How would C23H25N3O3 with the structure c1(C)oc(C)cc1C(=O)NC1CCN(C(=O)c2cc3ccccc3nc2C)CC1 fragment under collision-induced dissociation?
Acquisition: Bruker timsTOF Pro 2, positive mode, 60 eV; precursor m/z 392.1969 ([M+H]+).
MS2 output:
- +++ [over 30%]: 115.0550	142.0657
- ++ [5 to 30%]: 123.0449	140.0503	144.0814	170.0609	172.0764
- + [up to 5%]: 81.0350	101.0397	128.0503
Ion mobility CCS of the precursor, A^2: 204.1
